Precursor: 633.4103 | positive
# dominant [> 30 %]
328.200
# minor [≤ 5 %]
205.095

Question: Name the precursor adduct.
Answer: [2M+Na]+
Question: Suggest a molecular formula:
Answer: C17H27N3O2
Question: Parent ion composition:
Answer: C34H54N6NaO4+
Question: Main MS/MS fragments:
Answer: 328.200 C17H27N3NaO2+, 205.095 C9H14N2NaO2+
Question: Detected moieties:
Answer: amide, urea, piperidine, pyrrolidine
Question: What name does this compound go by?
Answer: N-[(2S)-1-oxo-1-(piperidin-1-yl)propan-2-yl]-2,3,3a,4,7,7a-hexahydro-1H-isoindole-2-carboxamide
Question: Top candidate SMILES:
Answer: CC(NC(=O)N1CC2CC=CCC2C1)C(=O)N1CCCCC1
Question: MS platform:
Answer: Bruker timsTOF Pro 2
Question: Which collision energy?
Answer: 40 eV
Question: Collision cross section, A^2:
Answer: 258.0
